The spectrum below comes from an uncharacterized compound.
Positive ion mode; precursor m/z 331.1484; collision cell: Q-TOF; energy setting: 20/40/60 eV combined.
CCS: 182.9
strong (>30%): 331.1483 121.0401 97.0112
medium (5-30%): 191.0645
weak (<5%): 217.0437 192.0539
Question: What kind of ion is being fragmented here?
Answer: [M+H]+
Question: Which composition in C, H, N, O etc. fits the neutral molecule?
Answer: C18H22N2O2S
Question: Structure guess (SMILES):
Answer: c1(N(Cc2ccsc2)C(=O)C2CCOC2C(C)C)cccnc1
